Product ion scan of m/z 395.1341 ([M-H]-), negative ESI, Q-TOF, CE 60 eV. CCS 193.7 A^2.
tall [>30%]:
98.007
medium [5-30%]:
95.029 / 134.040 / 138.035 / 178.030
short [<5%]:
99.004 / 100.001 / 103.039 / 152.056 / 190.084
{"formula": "C18H19F3N4O3", "smiles": "COc1cc(C(F)(F)F)ncc1NC(=O)NCCC(=O)NCc1ccccc1", "name": "N-benzyl-3-({[4-methoxy-6-(trifluoromethyl)pyridin-3-yl]carbamoyl}amino)propanamide"}
